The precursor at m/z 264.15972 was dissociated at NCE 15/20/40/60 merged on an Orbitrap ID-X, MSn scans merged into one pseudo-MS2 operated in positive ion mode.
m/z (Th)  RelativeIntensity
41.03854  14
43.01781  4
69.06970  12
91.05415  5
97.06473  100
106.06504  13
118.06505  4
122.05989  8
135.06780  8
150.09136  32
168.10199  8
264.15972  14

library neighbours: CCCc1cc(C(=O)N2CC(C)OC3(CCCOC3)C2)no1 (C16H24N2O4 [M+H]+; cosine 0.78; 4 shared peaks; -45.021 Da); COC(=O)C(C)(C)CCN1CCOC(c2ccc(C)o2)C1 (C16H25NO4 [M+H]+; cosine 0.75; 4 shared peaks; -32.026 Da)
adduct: [M+H]+
neutral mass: 263.1521
candidate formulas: C15H21NO3 (+1.1 ppm), C8H21N7OS (-1.5 ppm), C13H23F2NS (+2.0 ppm), C12H22FNO4 (-3.2 ppm), C10H22ClN5O (+4.4 ppm)
formula: C15H21NO3
fragments: 168.10199 C9H14NO2+; 150.09136 C9H12NO+; 135.06780 C8H9NO+; 122.05989 C7H8NO+; 106.06504 C7H8N+; 97.06473 C6H9O+; 69.06970 C5H9+; 41.03854 C3H5+
smiles: C1C(C(=O)Nc2ccc(CCO)cc2OC)C1(C)C
